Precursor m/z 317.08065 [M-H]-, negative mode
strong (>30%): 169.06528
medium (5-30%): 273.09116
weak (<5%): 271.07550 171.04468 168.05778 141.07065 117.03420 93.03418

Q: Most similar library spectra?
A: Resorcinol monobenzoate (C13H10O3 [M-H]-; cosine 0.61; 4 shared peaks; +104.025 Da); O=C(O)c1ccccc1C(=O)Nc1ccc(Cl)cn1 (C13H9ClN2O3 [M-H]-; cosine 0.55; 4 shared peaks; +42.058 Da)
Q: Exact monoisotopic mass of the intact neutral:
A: 318.0892
Q: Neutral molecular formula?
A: C20H14O4
Q: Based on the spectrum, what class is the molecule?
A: Benzophenones
Q: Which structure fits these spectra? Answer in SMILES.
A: O=C(O)c1ccccc1C(=O)c1ccc(O)c(-c2ccccc2)c1
Q: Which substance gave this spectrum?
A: Fendizoic acid
Q: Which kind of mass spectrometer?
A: Orbitrap ID-X
Q: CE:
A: NCE 60
